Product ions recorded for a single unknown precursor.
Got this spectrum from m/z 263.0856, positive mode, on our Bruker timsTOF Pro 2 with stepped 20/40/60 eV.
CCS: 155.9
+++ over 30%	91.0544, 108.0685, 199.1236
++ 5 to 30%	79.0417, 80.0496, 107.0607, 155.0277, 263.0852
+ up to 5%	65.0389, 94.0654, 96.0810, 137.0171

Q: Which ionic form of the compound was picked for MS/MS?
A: [M+H]+
Q: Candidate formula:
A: C13H14N2O2S
Q: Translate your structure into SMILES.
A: Cc1ccncc1NS(=O)(=O)Cc1ccccc1
